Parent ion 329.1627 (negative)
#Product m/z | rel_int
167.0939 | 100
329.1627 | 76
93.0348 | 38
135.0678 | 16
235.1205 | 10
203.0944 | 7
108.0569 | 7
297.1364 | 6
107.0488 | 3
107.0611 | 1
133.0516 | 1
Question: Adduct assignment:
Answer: [M-H]-
Question: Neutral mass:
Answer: 330.1692
Question: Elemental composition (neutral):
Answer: C17H22N4O3
Question: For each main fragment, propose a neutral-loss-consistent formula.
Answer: 235.1205 C11H15N4O2-, 203.0944 C10H11N4O-, 167.0939 C7H11N4O-, 135.0678 C6H7N4-, 93.0348 C6H5O-
Question: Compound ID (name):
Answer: 1-[(3S,4S)-3-methoxy-4-(1H-1,2,3-triazol-4-yl)pyrrolidin-1-yl]-4-phenoxybutan-1-one
Question: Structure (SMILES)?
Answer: COC1CN(C(=O)CCCOc2ccccc2)CC1c1c[nH]nn1
Question: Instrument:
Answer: Bruker timsTOF Pro 2
Question: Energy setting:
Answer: 20/40/60 eV combined
Question: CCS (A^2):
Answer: 181.0
